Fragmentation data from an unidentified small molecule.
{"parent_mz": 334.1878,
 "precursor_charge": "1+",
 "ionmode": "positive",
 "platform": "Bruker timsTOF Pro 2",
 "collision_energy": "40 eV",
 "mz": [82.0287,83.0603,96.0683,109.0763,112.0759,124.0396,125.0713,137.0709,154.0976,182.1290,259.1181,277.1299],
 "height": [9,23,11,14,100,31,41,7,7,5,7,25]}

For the [M+H]+ case the neutral comes to 334.1878 - 1.0073 = 333.1805 Da.
Exam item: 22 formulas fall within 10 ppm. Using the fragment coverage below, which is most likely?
C16H23N5O3 +1.3 ppm, 100%
C14H28N3O4P -3.7 ppm, 100%
C11H24ClN9O +3.9 ppm, 100%
C10H24N9O2P +4.4 ppm, 100%
Coverage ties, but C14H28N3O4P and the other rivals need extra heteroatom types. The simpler C16H23N5O3 is right (+1.3 ppm; RDBE 8).
Main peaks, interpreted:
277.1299 C13H17N4O3+, loss of C3H7N
125.0713 C6H9N2O+, loss of C10H15N3O2
124.0396 C6H6NO2+, loss of C10H18N4O
112.0759 C6H10NO+, loss of C10H14N4O2
83.0603 C4H7N2+, loss of C12H17N3O3
Substructures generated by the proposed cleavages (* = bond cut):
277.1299 *OC(CNC(=O)c1c(C)noc1C)C(*)c1cncn1C
125.0713 *NCC1OCCN(C)C1*
124.0396 *C(=O)c1c(C)noc1C
112.0759 *CC1OCCN(C)C1*
Candidate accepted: Cc1noc(C)c1C(=O)NCC1OCCN(C)C1c1cncn1C, C16H23N5O3.
